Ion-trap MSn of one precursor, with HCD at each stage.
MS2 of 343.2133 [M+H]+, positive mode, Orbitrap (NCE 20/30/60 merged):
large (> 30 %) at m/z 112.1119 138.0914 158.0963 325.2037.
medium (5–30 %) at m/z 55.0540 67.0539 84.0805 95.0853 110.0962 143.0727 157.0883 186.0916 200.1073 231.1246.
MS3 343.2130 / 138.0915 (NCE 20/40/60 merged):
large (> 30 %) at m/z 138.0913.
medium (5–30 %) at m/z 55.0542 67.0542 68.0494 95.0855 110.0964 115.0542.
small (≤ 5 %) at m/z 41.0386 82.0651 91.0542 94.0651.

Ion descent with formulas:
C19H27N4O2+, minus C11H15N3O gives C8H12NO+
Molecular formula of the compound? C19H26N4O2. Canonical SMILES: c1cc(-n2nnc(CC(=O)N3CCCC3C(C)(C)O)c2C)ccc1C.
